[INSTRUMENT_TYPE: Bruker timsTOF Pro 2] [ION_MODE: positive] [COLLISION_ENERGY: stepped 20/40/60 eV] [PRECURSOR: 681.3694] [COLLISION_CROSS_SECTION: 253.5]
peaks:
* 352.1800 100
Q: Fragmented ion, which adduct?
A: [2M+Na]+
Q: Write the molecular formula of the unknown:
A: C19H24FN3O
Q: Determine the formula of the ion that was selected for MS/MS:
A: C38H48F2N6NaO2+
